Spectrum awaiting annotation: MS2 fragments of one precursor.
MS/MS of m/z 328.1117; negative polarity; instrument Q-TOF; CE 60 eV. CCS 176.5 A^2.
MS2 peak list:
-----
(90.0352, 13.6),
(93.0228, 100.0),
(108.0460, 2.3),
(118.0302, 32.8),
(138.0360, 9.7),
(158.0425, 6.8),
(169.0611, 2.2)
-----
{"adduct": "[M-H]-", "neutral_mass": "329.1187", "precursor_ion": "C14H16F2N3O4-", "fragments": "158.0425 C7H6F2NO-; 138.0360 C7H5FNO-; 118.0302 C7H4NO-; 90.0352 C6H4N-", "formula": "C14H17F2N3O4", "rdbe": "7", "groups": "amide, pyridine", "smiles": "NC(=O)C1(NC(=O)c2ccnc(OCC(F)F)c2)CCOCC1"}
